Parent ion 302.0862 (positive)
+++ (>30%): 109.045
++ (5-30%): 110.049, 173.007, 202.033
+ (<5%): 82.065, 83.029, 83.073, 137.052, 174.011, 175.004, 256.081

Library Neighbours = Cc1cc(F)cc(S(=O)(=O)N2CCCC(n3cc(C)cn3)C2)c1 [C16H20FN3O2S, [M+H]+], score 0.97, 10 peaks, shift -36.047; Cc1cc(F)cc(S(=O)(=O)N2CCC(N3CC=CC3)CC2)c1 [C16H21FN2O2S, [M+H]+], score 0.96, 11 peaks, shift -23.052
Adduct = [M+H]+
Formula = C13H16FNO4S
Smiles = Cc1cc(F)cc(S(=O)(=O)N2CCCC(C(=O)O)C2)c1
Instrument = Bruker timsTOF Pro 2
Collision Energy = 40 eV
Ccs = 160.7
